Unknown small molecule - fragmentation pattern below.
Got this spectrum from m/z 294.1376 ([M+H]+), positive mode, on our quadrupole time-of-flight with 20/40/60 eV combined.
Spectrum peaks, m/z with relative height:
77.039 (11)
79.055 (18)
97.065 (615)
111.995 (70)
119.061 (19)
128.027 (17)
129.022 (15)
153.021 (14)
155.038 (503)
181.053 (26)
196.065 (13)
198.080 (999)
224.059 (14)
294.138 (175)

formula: C15H20ClN3O
name: 1-(5-chloropyridin-2-yl)-4-(2,2-dimethylcyclopropanecarbonyl)piperazine
smiles: CC1(C)CC1C(=O)N1CCN(c2ccc(Cl)cn2)CC1
